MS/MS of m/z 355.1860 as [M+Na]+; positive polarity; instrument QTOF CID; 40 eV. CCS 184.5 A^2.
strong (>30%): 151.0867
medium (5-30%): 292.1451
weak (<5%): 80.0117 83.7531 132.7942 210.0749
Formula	C16H24N6O2
Fragments	210.0749 C9H9N5Na+; 151.0867 C8H11N2O+; 80.0117 C2H3NNaO+
Smiles	Cc1noc(C2CN(C(=O)c3cn(C)nc3C(C)C)CCN2C)n1
